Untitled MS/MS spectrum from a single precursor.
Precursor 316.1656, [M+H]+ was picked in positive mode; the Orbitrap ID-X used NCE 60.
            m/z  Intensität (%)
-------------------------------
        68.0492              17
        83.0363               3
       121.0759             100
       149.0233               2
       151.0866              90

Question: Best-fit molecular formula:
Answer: C17H21N3O3
Question: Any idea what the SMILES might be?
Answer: Cc1ccccc1OCC(=O)NCc1nn(C)c2c1COCC2
